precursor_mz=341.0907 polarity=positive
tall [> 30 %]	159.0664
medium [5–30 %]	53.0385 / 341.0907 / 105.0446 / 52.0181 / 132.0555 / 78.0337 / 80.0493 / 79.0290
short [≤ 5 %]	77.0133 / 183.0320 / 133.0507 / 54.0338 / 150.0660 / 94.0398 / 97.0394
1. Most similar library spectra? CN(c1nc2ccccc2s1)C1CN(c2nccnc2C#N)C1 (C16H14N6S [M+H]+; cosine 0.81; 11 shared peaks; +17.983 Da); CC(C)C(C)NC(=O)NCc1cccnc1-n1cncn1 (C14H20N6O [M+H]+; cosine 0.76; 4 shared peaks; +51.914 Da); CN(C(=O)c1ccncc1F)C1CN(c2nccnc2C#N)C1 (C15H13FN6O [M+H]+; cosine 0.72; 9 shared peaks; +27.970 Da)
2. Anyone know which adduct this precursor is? [M+H]+
3. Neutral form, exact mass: 340.0839
4. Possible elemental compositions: C16H13ClN6O (-1.5 ppm), C7H19Cl2FN6O4 (+1.6 ppm), C13H19ClF2N2O2S (+3.1 ppm); 51 CHNOPSFCl formulas within 5 ppm
5. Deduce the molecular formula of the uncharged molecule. C16H13ClN6O
6. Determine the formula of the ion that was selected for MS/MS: C16H14ClN6O+
7. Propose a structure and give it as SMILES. CN(c1nc2cc(Cl)ccc2o1)C1CN(c2nccnc2C#N)C1
8. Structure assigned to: 3-{3-[(5-chloro-1,3-benzoxazol-2-yl)(methyl)amino]azetidin-1-yl}pyrazine-2-carbonitrile
9. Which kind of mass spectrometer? Orbitrap ID-X, MSn scans merged into one pseudo-MS2
10. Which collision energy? stepped or merged NCE 20/30/40/60
